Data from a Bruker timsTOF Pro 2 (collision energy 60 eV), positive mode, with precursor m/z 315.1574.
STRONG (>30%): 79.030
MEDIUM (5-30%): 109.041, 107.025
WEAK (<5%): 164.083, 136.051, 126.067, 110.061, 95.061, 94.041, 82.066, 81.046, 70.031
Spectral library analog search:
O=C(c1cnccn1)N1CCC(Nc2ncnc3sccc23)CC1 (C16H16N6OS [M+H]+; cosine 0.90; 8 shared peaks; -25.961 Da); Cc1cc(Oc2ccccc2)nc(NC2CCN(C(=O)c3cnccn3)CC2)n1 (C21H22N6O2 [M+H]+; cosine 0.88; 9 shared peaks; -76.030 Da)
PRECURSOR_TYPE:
[M+H]+
What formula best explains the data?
C15H18N6O2
Which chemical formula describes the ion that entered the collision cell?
C15H19N6O2+
Exercise: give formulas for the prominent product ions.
126.067 C5H8N3O+; 110.061 C6H8NO+; 109.041 C5H5N2O+; 107.025 C5H3N2O+; 79.030 C4H3N2+
SMILES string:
COc1ccnc(NC2CCN(C(=O)c3cnccn3)CC2)n1
